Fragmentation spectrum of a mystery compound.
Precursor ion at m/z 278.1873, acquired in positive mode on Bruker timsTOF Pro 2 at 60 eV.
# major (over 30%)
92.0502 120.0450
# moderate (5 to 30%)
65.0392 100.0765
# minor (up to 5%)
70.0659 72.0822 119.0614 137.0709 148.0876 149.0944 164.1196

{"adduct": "[M+H]+", "formula": "C15H23N3O2", "groups": "amide, tertiary amine, pyridine, morpholine", "smiles": "CC(CCN1CCOCC1)NC(=O)Cc1cccnc1"}
